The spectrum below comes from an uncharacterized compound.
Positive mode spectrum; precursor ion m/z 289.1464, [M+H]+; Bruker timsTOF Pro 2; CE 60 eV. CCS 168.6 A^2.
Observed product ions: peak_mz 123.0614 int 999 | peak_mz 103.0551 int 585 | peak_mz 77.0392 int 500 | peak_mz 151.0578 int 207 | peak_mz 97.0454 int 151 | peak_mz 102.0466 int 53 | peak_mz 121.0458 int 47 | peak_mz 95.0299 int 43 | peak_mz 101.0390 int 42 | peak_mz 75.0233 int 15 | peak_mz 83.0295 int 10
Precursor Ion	C15H18FN4O+
Fragments	151.0578 C9H8FO+, 123.0614 C8H8F+, 121.0458 C8H6F+, 101.0390 C8H5+
Formula	C15H17FN4O
Smiles	Cc1cc(C(=O)N2CCC(c3nnc[nH]3)C2)cc(C)c1F
